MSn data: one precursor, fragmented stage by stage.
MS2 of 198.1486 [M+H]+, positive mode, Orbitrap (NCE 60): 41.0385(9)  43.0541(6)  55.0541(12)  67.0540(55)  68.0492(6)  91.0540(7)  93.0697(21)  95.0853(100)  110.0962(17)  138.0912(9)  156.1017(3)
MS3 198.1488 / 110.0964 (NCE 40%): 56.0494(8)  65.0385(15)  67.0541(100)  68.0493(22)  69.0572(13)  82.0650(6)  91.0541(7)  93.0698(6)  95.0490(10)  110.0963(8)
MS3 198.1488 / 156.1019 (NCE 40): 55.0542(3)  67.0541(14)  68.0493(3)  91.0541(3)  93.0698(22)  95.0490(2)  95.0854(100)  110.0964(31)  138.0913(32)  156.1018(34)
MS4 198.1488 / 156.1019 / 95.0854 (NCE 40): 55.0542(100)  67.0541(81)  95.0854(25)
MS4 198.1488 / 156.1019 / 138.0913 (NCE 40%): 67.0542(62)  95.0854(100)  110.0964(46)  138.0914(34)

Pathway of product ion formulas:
C11H20NO2+, minus C4H8O2 gives C7H12N+
C11H20NO2+, minus C3H6 gives C8H14NO2+, minus CH3NO2 gives C7H11+
C11H20NO2+, minus C3H6 gives C8H14NO2+, minus H2O gives C8H12NO+
1. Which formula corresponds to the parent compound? C11H19NO2
2. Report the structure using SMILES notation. CC(C)N1C2CCC1CC(C(=O)O)C2
